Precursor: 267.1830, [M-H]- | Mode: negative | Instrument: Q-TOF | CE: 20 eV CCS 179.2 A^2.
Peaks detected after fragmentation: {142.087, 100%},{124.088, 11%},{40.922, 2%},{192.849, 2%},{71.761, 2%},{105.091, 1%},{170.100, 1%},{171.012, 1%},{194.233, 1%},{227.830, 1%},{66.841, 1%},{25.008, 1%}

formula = C13H24N4O2
smiles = CC(C)CC(CO)NC(=O)Nc1ccnn1C(C)C
name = 3-(1-hydroxy-4-methylpentan-2-yl)-1-[1-(propan-2-yl)-1H-pyrazol-5-yl]urea
